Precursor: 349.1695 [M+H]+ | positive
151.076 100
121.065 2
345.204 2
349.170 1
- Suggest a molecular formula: C17H24N4O2S
- Which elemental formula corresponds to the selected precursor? C17H25N4O2S+
- Any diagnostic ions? 121.065 = methoxybenzyl
- Which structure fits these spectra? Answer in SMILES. COc1ccc(CN2CCCN(c3nc(C)ns3)CC2)c(OC)c1
- Instrument: Bruker timsTOF Pro 2
- CE: 20 eV
- Collision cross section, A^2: 175.9
